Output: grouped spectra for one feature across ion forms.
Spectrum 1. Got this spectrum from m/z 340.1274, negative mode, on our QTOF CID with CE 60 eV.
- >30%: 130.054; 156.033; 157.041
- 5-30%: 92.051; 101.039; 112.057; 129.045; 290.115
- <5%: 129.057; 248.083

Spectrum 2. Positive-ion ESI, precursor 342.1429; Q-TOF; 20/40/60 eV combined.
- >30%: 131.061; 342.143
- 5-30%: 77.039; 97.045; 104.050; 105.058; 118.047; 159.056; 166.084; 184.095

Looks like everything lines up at 341.1347 from 340.1274 as [M-H]-, 341.1356 from 342.1429 as [M+H]+ neutral.
{"formula": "C16H18F3N3O2", "fragments": "from the [M+H]+ precursor, 184.095 C7H13F3NO+, 166.084 C7H11F3N+, 131.061 C8H7N2+, 105.058 C7H7N+, 104.050 C7H6N+", "smiles": "O=C(Cc1ccc2[nH]ncc2c1)N1CCC(CO)(C(F)(F)F)CC1"}
